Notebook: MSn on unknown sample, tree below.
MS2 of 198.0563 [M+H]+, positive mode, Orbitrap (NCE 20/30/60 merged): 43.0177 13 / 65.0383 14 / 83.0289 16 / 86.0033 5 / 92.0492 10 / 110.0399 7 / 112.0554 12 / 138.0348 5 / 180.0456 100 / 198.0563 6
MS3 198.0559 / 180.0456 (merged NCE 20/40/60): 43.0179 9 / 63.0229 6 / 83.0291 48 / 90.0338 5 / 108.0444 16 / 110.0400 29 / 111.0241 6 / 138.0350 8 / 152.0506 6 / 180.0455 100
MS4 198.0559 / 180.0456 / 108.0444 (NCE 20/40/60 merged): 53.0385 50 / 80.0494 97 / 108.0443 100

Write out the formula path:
C9H9FNO3+, minus H2O gives C9H7FNO2+, minus C3HFO gives C6H6NO+
Q: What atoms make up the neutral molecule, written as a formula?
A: C9H8FNO3
Q: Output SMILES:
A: CC(=O)Nc1ccc(F)c(C(=O)O)c1
Q: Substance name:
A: 5-acetamido-2-fluorobenzoic acid
